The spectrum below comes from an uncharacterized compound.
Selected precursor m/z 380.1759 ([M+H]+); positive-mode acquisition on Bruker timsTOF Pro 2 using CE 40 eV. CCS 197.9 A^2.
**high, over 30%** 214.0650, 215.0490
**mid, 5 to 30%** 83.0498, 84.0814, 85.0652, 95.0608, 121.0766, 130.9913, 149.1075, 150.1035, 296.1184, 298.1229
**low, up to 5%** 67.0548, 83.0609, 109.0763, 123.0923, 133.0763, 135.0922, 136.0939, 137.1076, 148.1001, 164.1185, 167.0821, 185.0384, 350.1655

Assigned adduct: [M+H]+. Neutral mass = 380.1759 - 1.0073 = 379.1686 Da.
Mass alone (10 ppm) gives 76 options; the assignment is C17H25N5O3S, error +2.1 ppm, RDBE 8.
Fragment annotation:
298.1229 C13H20N3O3S+, loss of C4H6N2
150.1035 C8H12N3+, loss of C9H14N2O3S
130.9913 C3H3N2O2S+, loss of C14H23N3O
121.0766 C7H9N2+, loss of C10H17N3O3S
84.0814 C5H10N+, loss of C12H16N4O3S; tetrahydropyridinium (piperidine type)
Correct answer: Cn1cc(C2CCCCN2S(=O)(=O)c2cnn(C3CCOCC3)c2)cn1 with formula C17H25N5O3S
